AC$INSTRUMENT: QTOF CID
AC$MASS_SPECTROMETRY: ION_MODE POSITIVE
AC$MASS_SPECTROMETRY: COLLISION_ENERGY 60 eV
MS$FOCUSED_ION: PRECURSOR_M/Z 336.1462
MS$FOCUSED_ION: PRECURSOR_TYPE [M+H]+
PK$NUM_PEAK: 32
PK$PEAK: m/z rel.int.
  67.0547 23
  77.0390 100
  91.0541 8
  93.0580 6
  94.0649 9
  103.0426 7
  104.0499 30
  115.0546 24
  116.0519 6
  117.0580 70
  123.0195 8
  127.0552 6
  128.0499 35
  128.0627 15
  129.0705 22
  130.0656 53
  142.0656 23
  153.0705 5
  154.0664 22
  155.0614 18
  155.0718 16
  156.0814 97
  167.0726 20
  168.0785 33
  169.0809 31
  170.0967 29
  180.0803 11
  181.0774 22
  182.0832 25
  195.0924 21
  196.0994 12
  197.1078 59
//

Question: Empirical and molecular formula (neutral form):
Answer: C18H17N5O2
Question: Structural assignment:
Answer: O=C(NCc1nn(-c2ccccc2)c2c1CCC2)c1ccc(=O)[nH]n1
